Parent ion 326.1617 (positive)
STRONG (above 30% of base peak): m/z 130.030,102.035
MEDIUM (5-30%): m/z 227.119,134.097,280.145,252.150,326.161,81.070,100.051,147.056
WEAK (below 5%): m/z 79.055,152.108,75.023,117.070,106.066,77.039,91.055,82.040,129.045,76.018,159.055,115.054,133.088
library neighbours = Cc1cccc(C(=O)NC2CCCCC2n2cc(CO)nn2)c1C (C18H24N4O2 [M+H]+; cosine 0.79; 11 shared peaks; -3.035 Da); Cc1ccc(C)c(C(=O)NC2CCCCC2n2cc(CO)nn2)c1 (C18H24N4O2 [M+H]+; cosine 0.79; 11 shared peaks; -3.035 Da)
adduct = [M+H]+
candidate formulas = C12H22F3N5S (-1.2 ppm), C17H19N5O2 (+1.7 ppm), C12H20ClN9 (+4.3 ppm), C12H19F4N5O (+5.7 ppm), C11H24ClN5O4 (+8.4 ppm); 31 CHNOPSFCl formulas within 10 ppm
formula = C17H19N5O2
precursor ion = C17H20N5O2+
fragments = 227.119 C14H15N2O+, 134.097 C9H12N+, 130.030 C8H4NO+, 102.035 C7H4N+, 81.070 C6H9+
groups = amide, alcohol, nitrile, benzene ring
smiles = N#Cc1cccc(C(=O)NC2CCCCC2n2cc(CO)nn2)c1
instrument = Bruker timsTOF Pro 2
collision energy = 20/40/60 eV combined
ccs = 182.5
